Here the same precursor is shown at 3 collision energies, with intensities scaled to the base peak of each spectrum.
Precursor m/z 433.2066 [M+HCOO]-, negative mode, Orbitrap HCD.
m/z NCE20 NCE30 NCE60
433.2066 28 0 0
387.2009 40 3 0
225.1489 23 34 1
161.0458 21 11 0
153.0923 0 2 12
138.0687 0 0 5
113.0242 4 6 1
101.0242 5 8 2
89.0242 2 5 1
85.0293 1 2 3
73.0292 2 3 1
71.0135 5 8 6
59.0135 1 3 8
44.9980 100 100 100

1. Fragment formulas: 387.2009 C19H31O8-; 225.1489 C13H21O3-; 161.0458 C6H9O5-; 153.0923 C9H13O2-; 44.9980 CHO2-
2. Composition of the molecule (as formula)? C19H32O8
3. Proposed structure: CC(C=CC1(O)C(C)CC(=O)CC1(C)C)OC1OC(CO)C(O)C(O)C1O
4. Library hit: Dihydroroseoside
